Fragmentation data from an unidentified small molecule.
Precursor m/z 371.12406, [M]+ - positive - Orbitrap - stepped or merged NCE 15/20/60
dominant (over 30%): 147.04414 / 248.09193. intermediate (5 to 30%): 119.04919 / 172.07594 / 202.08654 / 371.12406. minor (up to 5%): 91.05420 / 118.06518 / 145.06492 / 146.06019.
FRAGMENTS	248.09193 C13H14NO4+, 202.08654 C12H12NO2+, 147.04414 C9H7O2+
FORMULA	C19H19N2O6+
CLASS	Carboxylic acids and derivatives / Amino acids, peptides, and analogues
GROUPS	carboxylic acid; amide; phenol; benzene ring; pyridine
SMILES	O=C(C=Cc1ccc(O)cc1)NC(CC[n+]1cccc(C(=O)O)c1)C(=O)O
